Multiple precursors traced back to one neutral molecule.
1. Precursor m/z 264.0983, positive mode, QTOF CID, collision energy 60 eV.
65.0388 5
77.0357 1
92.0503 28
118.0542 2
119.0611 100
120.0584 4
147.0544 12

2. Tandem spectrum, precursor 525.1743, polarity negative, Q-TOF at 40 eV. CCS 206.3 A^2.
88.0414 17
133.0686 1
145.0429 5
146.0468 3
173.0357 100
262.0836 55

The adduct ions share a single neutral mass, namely 263.0910 from 264.0983 as [M+H]+; 263.0908 from 525.1743 as [2M-H]-.
Provide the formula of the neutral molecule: C12H13N3O4. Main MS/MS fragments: from the [2M-H]- precursor, 262.0836 C12H12N3O4-; 173.0357 C9H5N2O2-; 88.0414 C3H6NO2-. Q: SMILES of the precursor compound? CC(NC(=O)Cn1c(=O)[nH]c2ccccc21)C(=O)O.
